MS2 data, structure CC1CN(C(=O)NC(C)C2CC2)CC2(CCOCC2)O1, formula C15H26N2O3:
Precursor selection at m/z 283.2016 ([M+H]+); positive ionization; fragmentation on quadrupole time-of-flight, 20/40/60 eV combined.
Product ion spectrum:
- DOMINANT (>30%): 283.202 [C15H27N2O3+] 172.134 [C9H18NO2+]
- INTERMEDIATE (5-30%): 97.065 [C6H9O+] 215.140 [C10H19N2O3+] 84.044 [C4H6NO+] 154.123 [C9H16NO+]
- MINOR (<5%): 87.044 [C4H7O2+] 69.070 [C5H9+]
Ion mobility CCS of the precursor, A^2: 170.0
